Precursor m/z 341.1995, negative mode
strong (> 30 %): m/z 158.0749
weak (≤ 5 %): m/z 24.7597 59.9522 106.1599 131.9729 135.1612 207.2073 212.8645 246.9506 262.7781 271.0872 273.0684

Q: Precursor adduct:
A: [M-H]-
Q: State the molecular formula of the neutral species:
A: C19H26N4O2
Q: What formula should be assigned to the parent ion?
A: C19H25N4O2-
Q: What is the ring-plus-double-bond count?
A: 9
Q: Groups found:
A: alcohol, urea, benzene ring, pyrazole
Q: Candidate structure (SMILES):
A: c1(-c2cc(NC(=O)NC3CCC(O)CC3)n(C(C)C)n2)ccccc1
Q: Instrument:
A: Bruker timsTOF Pro 2
Q: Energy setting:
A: 20/40/60 eV combined
Q: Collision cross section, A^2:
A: 206.6
